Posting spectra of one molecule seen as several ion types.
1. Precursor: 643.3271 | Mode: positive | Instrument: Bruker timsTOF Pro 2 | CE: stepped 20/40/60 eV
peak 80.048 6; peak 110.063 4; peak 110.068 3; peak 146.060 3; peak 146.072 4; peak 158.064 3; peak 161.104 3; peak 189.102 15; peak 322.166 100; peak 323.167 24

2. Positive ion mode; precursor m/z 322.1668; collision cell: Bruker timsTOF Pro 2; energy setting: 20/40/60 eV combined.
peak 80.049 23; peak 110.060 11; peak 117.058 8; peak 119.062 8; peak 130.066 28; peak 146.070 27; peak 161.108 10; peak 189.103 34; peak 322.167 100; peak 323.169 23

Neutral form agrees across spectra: 321.1599 from 643.3271 as [2M+H]+, 321.1595 from 322.1668 as [M+H]+.
Chemical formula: C18H19N5O. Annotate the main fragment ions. from the [M+H]+ precursor, 189.103 C11H13N2O+, 146.070 C8H8N3+, 130.066 C9H8N+, 110.060 C6H8NO+, 80.049 C5H6N+. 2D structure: Cc1ccc(C#N)c(NCC2CC(=O)N(C)C2c2ccncc2)n1.
